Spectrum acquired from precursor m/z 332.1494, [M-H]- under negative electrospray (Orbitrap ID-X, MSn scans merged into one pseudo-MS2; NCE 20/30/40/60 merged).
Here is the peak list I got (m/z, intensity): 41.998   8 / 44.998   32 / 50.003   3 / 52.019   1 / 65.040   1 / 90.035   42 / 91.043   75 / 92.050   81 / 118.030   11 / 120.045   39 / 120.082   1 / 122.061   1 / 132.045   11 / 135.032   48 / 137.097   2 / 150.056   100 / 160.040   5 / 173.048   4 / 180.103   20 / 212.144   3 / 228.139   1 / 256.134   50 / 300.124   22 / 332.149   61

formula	C18H23NO5
smiles	COC(=O)c1ccccc1NC(=O)C1CCC(C)(C(=O)O)C1(C)C
